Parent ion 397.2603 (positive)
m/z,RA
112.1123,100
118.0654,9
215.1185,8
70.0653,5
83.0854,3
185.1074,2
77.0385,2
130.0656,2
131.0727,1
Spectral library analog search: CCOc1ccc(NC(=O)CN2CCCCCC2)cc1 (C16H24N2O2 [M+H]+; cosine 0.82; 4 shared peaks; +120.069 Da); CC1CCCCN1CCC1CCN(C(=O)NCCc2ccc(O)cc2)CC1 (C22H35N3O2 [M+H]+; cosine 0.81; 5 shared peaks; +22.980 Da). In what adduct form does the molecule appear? [M+H]+. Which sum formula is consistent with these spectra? C23H32N4O2. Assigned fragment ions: 215.1185 C13H15N2O+, 112.1123 C7H14N+, 83.0854 C6H11+, 70.0653 C4H8N+. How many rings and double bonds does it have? 10. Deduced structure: Cc1nn(-c2ccccc2)c(C)c1C1COCCN1C(=O)CN1CCC(C)(C)C1. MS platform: Bruker timsTOF Pro 2. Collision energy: 60 eV. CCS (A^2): 200.0.
